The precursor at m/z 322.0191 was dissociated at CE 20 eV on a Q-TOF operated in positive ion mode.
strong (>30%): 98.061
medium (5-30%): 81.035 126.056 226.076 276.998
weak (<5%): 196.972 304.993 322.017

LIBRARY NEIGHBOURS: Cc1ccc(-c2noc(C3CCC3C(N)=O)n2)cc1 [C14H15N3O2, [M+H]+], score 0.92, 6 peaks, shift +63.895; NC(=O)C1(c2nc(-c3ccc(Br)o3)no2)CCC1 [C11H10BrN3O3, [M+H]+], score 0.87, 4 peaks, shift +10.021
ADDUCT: [M+H]+
FORMULA: C13H12BrN3O2
NEUTRAL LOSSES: H3N (ammonia) to 304.993; CH3NO (formamide (or NH3 + CO)) to 276.998
RDBE: 9
SMILES: C1(C(N)=O)CCC1c1nc(-c2ccc(Br)cc2)no1
